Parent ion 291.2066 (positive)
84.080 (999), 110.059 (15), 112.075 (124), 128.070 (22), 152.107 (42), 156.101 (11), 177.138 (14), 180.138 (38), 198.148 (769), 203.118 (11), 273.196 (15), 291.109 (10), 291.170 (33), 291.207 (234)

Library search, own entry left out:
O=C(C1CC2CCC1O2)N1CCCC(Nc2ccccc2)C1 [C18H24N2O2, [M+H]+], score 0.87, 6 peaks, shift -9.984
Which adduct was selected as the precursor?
[M+H]+
What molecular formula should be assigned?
C17H26N2O2
Structure, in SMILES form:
CCC(C)C(O)C(=O)N1CCCC(Nc2ccccc2)C1
Which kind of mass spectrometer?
Orbitrap ID-X
Energy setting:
NCE 20%
